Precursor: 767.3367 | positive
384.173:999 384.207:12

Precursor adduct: [2M+H]+
Which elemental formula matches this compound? C21H22FN3O3
Identify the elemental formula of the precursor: C42H45F2N6O6+
Double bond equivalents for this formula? 12
Instrument: Bruker timsTOF Pro 2
Which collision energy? 40 eV
Collision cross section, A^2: 262.5
